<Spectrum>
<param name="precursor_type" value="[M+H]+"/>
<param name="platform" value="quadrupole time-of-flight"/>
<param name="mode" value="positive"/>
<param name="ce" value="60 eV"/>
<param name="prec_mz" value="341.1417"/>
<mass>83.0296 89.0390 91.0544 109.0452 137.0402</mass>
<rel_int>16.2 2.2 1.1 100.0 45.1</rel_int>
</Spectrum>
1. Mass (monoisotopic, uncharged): 340.1336
2. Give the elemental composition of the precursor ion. C18H18FN4O2+
3. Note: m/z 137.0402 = C8H6FO+
4. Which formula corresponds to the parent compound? C18H17FN4O2
5. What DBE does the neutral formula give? 12
6. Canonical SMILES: Cc1ccc(C(=O)Nc2cccc(OCCn3cncn3)c2)cc1F
